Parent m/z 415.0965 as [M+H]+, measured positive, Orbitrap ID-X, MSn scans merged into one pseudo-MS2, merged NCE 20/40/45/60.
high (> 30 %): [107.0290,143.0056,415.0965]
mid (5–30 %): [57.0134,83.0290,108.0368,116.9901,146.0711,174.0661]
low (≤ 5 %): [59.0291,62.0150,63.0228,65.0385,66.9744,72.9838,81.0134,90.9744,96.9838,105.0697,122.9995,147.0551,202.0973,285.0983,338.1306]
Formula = C20H16ClFN4O3
Smiles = CCOc1ccc(-n2ccn3c(=O)n(Cc4c(F)cccc4Cl)nc3c2=O)cc1
